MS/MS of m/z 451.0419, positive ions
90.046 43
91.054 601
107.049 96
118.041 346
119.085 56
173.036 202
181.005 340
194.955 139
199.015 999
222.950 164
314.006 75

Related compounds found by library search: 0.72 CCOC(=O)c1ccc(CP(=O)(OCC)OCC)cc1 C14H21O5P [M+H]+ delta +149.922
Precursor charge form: [M+H]+
MolecularFormula: C19H20BrN2O4P
Formula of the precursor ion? C19H21BrN2O4P+
Which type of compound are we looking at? Anilides
2D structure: CCOP(=O)(Cc1ccc(C(=O)Nc2ccc(Br)cc2C#N)cc1)OCC
Identify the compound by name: Ibrolipim
Instrument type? Orbitrap ID-X
Which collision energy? NCE 60%
